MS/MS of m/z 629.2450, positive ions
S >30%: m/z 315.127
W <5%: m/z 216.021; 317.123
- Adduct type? [2M+H]+
- Proposed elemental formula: C18H19ClN2O
- Structure, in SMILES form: CC1CCCCN1C(=O)c1cc(-c2ccccn2)ccc1Cl
- Identify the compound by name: 2-[4-chloro-3-(2-methylpiperidine-1-carbonyl)phenyl]pyridine
- Instrument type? Bruker timsTOF Pro 2
- Collision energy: 40 eV
- Collision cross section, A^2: 238.7
